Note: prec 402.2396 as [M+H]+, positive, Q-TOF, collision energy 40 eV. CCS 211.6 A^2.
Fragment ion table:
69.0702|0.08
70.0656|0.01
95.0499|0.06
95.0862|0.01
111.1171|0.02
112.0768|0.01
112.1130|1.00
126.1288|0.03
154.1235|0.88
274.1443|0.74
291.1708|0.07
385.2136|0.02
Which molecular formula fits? C22H31N3O4
Suggested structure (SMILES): CC1CCCC(C)N1C(=O)COc1ccc(C(=O)NC2(CC(N)=O)CCC2)cc1
